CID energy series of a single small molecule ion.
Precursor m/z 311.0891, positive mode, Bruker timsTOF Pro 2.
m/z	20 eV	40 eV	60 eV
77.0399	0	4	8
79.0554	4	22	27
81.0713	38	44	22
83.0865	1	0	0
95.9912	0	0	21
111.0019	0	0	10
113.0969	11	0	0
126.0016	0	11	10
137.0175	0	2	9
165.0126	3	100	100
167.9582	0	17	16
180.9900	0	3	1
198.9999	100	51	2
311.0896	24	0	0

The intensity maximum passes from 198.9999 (C7H7N2OS2+) at low energy to 165.0126 (C7H5N2OS+) at high energy.
{"adduct": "[M+H]+", "fragments": "198.9999 C7H7N2OS2+; 167.9582 C6H2NOS2+; 165.0126 C7H5N2OS+; 113.0969 C7H13O+; 81.0713 C6H9+; 79.0554 C6H7+", "formula": "C14H18N2O2S2", "smiles": "COCC1(CSc2nc3ccsc3c(=O)n2C)CCC1"}
